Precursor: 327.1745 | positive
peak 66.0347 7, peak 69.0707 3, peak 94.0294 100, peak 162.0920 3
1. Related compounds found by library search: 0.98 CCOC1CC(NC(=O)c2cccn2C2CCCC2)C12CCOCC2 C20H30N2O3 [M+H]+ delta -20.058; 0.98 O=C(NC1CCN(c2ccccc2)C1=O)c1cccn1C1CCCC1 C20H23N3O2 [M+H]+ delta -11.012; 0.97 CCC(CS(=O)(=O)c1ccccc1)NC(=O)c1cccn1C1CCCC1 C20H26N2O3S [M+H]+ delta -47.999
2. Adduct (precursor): [M+H]+
3. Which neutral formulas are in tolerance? C16H26N2O3S (+2.5 ppm), C14H28F2N2S2 (+3.1 ppm), C10H27N6O2PS (+5.6 ppm), C13H30N2O3S2 (-7.9 ppm); 38 CHNOPSFCl formulas within 10 ppm
4. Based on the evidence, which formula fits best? C16H26N2O3S
5. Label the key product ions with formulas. 162.0920 C10H12NO+, 94.0294 C5H4NO+, 66.0347 C4H4N+
6. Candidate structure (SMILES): CCN(C(=O)c1cccn1C1CCCC1)C(C)CS(C)(=O)=O
7. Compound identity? 1-cyclopentyl-N-ethyl-N-(1-methanesulfonylpropan-2-yl)-1H-pyrrole-2-carboxamide
8. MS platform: Bruker timsTOF Pro 2
9. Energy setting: 60 eV
10. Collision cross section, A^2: 172.5
